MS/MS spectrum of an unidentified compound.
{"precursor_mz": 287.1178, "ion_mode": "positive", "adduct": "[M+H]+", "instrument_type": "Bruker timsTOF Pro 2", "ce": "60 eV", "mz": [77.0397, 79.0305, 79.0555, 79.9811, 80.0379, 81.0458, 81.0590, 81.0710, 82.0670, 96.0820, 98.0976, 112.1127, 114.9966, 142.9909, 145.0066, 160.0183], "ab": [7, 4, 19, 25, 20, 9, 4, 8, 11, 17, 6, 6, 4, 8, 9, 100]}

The [M+H]+ assignment implies a neutral mass of 287.1178 - 1.0073 = 286.1105 Da.
My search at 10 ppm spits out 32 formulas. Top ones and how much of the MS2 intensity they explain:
C11H15F5N2O +0.2 ppm, 85%
C19H14N2O -0.3 ppm, 78%
C11H18N4O3S +2.0 ppm, 96%
C11H18N4O3S accounts for m/z 79.9811 as H2NO2S+, something the runner-up C11H15F5N2O cannot do.
Looks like C11H18N4O3S is the answer: fragments fit, +2.0 ppm, RDBE 5.
Product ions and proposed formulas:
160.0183 C4H6N3O2S+, loss of C7H13NO
96.0820 C6H10N+, loss of C5H9N3O3S
82.0670 C5H8N+, loss of C6H11N3O3S
81.0458 C4H5N2+, loss of C7H14N2O3S
80.0379 C4H4N2+, loss of C7H15N2O3S
79.9811 H2NO2S+, loss of C11H17N3O
79.0555 C6H7+, loss of C5H12N4O3S
Product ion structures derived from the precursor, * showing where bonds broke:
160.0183 *Cn1cc(S(N)(=O)=O)cn1
96.0820 *N1CCC1C(C)C
81.0458 *Cn1cc(*)cn1
80.0379 *Cn1cc(*)cn1
Matched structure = 1-{2-oxo-2-[2-(propan-2-yl)azetidin-1-yl]ethyl}-1H-pyrazole-4-sulfonamide, C11H18N4O3S, CC(C)C1CCN1C(=O)Cn1cc(S(N)(=O)=O)cn1
